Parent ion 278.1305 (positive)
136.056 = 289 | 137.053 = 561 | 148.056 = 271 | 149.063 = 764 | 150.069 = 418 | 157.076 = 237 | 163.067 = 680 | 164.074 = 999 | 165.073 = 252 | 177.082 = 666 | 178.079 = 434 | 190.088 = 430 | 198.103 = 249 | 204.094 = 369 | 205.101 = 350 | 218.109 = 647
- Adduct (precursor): [M+H]+
- What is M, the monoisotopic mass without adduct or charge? 277.1227
- So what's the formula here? C14H16FN3O2
- MS2 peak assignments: 218.109 C12H13FN3+; 204.094 C11H11FN3+; 177.082 C10H10FN2+
- What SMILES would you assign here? N(CC(=O)OC)c1ccc(-n2nc(C)cc2C)c(F)c1
- Compound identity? methyl 2-{[4-(3,5-dimethyl-1H-pyrazol-1-yl)-3-fluorophenyl]amino}acetate
- Which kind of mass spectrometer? Bruker timsTOF Pro 2
- Which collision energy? 40 eV
- CCS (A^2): 166.5
